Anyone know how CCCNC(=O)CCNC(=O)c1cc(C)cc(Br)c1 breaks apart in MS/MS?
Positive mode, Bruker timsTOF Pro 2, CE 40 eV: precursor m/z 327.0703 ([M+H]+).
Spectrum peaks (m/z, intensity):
strong (>30%): 196.960 [C8H6BrO+]
medium (5-30%): 77.038 [C6H5+] 91.055 [C7H7+] 93.070 [C7H9+] 114.092 [C6H12NO+] 168.965 [C7H6Br+]
